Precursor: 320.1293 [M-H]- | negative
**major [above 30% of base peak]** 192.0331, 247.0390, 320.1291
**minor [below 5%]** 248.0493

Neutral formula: C15H20ClN5O. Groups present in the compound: urea, benzene ring, aryl chloride. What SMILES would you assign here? CCN(CC)C(=O)NCCc1nc(-c2ccc(Cl)cc2)n[nH]1. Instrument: Bruker timsTOF Pro 2. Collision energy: 20/40/60 eV combined. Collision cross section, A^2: 181.2.
